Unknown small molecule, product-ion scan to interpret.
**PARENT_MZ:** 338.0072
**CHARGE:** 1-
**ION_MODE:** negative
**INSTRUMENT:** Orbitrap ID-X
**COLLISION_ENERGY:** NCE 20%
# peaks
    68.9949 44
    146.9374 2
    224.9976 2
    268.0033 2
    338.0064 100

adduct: [M-H]-
fragments: 68.9949 CF3-
formula: C13H7F6NOS
smiles: O=C(Nc1ccc(-c2ccccc2C(F)(F)F)s1)C(F)(F)F
